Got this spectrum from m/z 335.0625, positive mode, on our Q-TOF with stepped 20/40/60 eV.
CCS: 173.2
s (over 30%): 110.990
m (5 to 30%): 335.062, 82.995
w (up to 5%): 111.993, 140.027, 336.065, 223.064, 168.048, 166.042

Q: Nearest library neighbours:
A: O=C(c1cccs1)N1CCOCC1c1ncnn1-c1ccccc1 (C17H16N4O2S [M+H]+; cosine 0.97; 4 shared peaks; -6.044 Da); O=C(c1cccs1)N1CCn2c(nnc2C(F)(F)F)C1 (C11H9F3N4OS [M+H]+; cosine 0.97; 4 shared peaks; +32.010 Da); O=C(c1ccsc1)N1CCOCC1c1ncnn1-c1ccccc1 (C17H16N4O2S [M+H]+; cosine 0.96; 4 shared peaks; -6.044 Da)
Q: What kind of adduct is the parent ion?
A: [M+H]+
Q: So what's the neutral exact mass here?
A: 334.0543
Q: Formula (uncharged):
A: C16H15ClN2O2S
Q: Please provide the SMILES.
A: CN(C(=O)c1ccsc1)C1CCN(c2ccccc2Cl)C1=O
